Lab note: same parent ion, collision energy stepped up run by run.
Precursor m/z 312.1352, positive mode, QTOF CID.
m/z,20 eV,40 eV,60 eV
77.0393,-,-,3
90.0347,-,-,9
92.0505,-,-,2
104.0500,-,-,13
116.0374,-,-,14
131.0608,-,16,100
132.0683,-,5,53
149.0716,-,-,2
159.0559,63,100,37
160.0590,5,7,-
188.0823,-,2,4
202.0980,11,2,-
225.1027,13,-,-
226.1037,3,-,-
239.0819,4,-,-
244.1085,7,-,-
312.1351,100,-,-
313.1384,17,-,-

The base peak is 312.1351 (C17H18N3O3+) when the collision energy is low and 131.0608 (C8H7N2+) when it is high.
1. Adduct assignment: [M+H]+
2. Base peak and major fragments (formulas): 202.0980 C11H12N3O+, 159.0559 C9H7N2O+, 132.0683 C8H8N2+, 131.0608 C8H7N2+, 116.0374 C7H4N2+, 104.0500 C7H6N+
3. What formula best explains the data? C17H17N3O3
4. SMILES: Cn1cnc2cc(C(=O)N3CCOC(c4ccco4)C3)ccc21
